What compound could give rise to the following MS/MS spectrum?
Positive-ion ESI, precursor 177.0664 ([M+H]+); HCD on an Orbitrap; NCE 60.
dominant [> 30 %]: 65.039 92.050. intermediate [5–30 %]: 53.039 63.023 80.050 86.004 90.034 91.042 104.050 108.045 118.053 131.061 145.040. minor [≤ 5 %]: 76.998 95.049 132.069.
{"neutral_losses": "CH2O2 (formic acid (or H2O + CO)) to 131.061", "formula": "C9H8N2O2", "name": "3-Methyl-1H-indazole-5-carboxylic acid", "smiles": "Cc1[nH]nc2ccc(C(=O)O)cc12"}
